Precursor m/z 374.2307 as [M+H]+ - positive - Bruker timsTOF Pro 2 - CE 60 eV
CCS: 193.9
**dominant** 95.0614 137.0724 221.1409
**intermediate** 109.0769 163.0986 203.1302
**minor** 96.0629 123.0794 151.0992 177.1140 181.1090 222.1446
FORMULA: C18H27N7O2
SMILES: CN(C)c1cc(N2CC(O)CC2CNC(=O)CCc2nccn2C)ncn1
